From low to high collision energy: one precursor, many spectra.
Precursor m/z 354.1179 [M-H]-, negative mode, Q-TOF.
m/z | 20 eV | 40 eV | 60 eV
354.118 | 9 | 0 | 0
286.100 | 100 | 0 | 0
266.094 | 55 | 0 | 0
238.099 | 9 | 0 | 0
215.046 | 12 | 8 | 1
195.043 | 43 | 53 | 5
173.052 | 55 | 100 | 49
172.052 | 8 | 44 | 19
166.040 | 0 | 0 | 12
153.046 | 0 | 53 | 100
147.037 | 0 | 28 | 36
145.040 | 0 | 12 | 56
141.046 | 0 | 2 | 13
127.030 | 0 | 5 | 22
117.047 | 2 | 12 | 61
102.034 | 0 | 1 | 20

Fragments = 215.046 C9H6F3N2O-; 172.052 C9H6N3O-; 147.037 C8H4FN2-; 145.040 C8H5N2O-; 127.030 C8H3N2-; 102.034 C7H4N-
Formula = C15H16F3N5O2
Smiles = O=C(Nc1ccccc1NCC(F)(F)F)c1cn(C2CCOC2)nn1
